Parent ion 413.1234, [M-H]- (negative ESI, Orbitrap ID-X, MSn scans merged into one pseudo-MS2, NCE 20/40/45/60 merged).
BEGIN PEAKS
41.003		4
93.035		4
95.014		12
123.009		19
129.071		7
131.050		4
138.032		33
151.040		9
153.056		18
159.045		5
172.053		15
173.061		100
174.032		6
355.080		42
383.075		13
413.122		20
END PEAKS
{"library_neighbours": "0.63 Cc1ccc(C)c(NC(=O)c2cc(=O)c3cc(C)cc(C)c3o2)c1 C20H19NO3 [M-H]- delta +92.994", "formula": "C22H22O8", "fragments": "355.080 C19H15O7-; 173.061 C11H9O2-; 138.032 C7H6O3-", "np_class": "Shikimates and Phenylpropanoids > Lignans > Arylnaphthalene and aryltetralin lignans", "smiles": "COc1cc(C2c3cc4c(c(O)c3CC3COC(=O)C32)OCO4)cc(OC)c1OC", "name": "beta-Peltatin"}
